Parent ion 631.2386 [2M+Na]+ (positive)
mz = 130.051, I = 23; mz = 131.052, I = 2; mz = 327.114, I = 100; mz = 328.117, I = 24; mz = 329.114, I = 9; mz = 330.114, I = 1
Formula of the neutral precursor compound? C16H20N2O2S
Instrument: Bruker timsTOF Pro 2
CE: stepped 20/40/60 eV
CCS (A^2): 252.8
